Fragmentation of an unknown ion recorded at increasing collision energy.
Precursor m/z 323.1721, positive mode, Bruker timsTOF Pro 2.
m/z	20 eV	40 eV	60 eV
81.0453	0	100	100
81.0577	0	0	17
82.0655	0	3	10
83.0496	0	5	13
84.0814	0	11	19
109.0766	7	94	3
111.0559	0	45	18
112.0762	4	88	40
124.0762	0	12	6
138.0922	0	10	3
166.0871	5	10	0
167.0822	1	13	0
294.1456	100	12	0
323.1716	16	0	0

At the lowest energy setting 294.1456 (C14H20N3O4+) is the base peak; at the highest, 81.0453 (C4H5N2+) is.
Adduct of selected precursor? [M+H]+. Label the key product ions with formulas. 294.1456 C14H20N3O4+; 167.0822 C8H11N2O2+; 166.0871 C9H12NO2+; 138.0922 C8H12NO+; 124.0762 C7H10NO+; 112.0762 C6H10NO+; 111.0559 C5H7N2O+; 109.0766 C6H9N2+. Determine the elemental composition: C15H22N4O4. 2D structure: CCc1noc(COC2CN(C(=O)C3(C)CCC(=O)NC3)C2)n1. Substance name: 5-{3-[(3-ethyl-1,2,4-oxadiazol-5-yl)methoxy]azetidine-1-carbonyl}-5-methylpiperidin-2-one.
